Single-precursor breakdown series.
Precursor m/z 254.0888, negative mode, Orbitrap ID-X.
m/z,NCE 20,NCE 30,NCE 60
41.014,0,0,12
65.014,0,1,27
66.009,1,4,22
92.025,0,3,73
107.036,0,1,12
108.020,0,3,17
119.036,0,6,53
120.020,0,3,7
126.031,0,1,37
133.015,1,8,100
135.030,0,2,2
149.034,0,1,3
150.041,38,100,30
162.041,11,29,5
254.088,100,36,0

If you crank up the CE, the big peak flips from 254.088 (C9H12N5O4-) to 133.015 (C5HN4O-).
ADDUCT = [M-H]-
FRAGMENTS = 162.041 C6H4N5O-; 150.041 C5H4N5O-; 133.015 C5HN4O-; 119.036 C5H3N4-; 107.036 C4H3N4-
FORMULA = C9H13N5O4
NP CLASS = Alkaloids > Pseudoalkaloids
SMILES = Nc1nc(=O)c2ncn(COC(CO)CO)c2[nH]1
NAME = Ganciclovir
REPORTED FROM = Homo sapiens, Acremonium persicinum
